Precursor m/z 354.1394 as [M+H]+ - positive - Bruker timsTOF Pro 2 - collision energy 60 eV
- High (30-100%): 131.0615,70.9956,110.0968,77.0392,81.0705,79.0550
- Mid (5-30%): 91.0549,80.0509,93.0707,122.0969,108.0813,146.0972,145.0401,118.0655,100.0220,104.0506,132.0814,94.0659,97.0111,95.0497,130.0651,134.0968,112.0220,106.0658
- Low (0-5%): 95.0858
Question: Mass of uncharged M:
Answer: 353.1310
Question: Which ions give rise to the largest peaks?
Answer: 131.0615 C8H7N2+; 122.0969 C8H12N+; 110.0968 C7H12N+; 93.0707 C7H9+; 91.0549 C7H7+; 81.0705 C6H9+; 79.0550 C6H7+; 77.0392 C6H5+
Question: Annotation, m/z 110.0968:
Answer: C7H12N+
Question: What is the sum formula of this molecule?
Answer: C18H19N5OS
Question: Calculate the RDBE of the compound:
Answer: 12
Question: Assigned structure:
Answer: c1ccc(-c2noc(C34CCCC3CN(Cc3csnn3)C4)n2)cc1
